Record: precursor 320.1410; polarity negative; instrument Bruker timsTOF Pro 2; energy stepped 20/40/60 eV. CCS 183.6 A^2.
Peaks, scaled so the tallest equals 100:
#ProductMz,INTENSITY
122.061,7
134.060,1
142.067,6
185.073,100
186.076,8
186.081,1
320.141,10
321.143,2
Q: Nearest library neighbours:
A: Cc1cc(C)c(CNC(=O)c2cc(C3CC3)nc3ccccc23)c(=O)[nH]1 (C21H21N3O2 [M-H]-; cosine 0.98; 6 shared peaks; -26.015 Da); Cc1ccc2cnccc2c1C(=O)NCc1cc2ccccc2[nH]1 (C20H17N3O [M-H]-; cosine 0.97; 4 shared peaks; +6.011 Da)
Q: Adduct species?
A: [M-H]-
Q: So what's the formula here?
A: C19H19N3O2
Q: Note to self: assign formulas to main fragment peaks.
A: 185.073 C11H9N2O-, 142.067 C10H8N-, 122.061 C7H8NO-
Q: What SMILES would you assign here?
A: Cc1cc(C(=O)NCc2c(C)cc(C)[nH]c2=O)c2ccccc2n1
